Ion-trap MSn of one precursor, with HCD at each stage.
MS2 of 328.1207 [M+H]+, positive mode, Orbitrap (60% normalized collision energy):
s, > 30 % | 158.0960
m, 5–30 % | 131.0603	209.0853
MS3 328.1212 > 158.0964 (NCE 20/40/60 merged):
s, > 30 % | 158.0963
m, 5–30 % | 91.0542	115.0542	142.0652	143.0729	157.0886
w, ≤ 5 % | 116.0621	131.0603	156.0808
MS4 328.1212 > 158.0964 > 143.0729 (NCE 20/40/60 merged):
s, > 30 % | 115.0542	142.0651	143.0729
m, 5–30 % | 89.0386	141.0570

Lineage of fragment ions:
C18H19ClN3O+ -(C7H7ClN2O)-> C11H12N+ -(CH3)-> C10H9N+
Q: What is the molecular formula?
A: C18H18ClN3O
Q: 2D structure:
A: n1(C)c(C)cc2cc(CNC(=O)Nc3ccc(Cl)cc3)ccc21
